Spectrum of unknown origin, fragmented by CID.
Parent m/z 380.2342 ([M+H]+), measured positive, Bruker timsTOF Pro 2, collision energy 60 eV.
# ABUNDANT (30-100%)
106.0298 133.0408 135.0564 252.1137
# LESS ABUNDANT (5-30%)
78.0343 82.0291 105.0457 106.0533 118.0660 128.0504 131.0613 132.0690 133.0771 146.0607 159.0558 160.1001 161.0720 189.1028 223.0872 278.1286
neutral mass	379.2260
precursor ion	C23H30N3O2+
fragments	252.1137 C15H14N3O+; 161.0720 C9H9N2O+; 160.1001 C10H12N2+; 135.0564 C7H7N2O+; 133.0408 C7H5N2O+; 106.0533 C6H6N2+; 106.0298 C6H4NO+; 78.0343 C5H4N+
formula	C23H29N3O2
rdbe	11
groups	amide, aniline nitrogen, benzene ring, pyridine, piperidine
smiles	CC(C)COC1CCN(c2ccc(C(=O)N3CCc4ccccc43)cn2)CC1
